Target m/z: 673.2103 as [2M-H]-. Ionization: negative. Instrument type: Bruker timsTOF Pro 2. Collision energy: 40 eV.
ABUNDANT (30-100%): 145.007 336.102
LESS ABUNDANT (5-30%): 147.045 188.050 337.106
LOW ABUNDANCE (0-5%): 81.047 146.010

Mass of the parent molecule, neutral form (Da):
337.1096
The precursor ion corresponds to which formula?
C30H37N6O8S2-
MS2 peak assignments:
336.102 C15H18N3O4S-; 188.050 C6H10N3O2S-; 147.045 C9H7O2-; 145.007 C4H5N2O2S-
Ion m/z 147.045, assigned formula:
C9H7O2-
Formula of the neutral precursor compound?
C15H19N3O4S
Anyone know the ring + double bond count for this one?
8
Substructure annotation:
carboxylic acid; sulfonamide; benzene ring; pyrazole
Connectivity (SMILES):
CCN(C(Cc1ccccc1)C(=O)O)S(=O)(=O)c1cnn(C)c1
